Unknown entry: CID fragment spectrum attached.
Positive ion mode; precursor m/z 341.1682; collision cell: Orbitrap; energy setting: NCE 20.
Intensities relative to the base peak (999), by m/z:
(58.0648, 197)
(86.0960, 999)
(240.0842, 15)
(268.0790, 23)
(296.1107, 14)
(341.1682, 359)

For [M+H]+ the neutral molecule weighs 341.1682 - 1.0073 = 340.1609.
22 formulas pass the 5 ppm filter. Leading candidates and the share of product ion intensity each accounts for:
C20H24N2OS 0.0 ppm, 100%
C14H23F3N2O4 -0.2 ppm, 100%
C12H20N8O4 +0.5 ppm, 100%
C12H28N4O3S2 +1.9 ppm, 100%
C17H22F2N2O3 +3.2 ppm, 100%
Candidates C20H24N2OS and C12H20N8O4 explain the spectrum equally; C20H24N2OS is correct (0.0 ppm, RDBE 10).
Subformula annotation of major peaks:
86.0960 C5H12N+, loss of C15H13NOS
58.0648 C3H8N+, loss of C17H17NOS; dimethyliminium
Which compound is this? Propionylpromazine, C20H24N2OS, SMILES CCC(=O)c1ccc2c(c1)N(CCCN(C)C)c1ccccc1S2.
Name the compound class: Benzothiazines / Phenothiazines
